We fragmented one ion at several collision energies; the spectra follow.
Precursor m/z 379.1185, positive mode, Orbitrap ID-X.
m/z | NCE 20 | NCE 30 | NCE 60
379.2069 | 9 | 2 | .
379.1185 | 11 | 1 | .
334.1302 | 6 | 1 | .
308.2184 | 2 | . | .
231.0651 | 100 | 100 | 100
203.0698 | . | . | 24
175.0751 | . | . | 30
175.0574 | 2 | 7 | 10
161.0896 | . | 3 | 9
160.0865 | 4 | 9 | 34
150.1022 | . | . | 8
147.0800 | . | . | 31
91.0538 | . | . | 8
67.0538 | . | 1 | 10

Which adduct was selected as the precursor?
[M+H]+
Major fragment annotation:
231.0651 C13H11O4+, 203.0698 C12H11O3+, 175.0751 C11H11O2+
Neutral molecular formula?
C22H18O6
Q: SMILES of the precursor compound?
Cc1cc2oc(=O)c(C)c(C)c2c2c1C(=O)CC(c1ccc3c(c1)OCO3)O2
